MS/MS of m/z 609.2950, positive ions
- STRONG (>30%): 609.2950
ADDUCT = [M+H]+
NEUTRAL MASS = 608.2886
CANDIDATE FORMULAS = C37H40N2O6 (-1.5 ppm), C27H50Cl2F3N2O3P (-1.8 ppm), C21H39F6N10O2P (-3.6 ppm); 259 CHNOPSFCl formulas within 5 ppm
FORMULA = C37H40N2O6
RDBE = 19
INSTRUMENT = Orbitrap ID-X
COLLISION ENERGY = 20% (normalized)
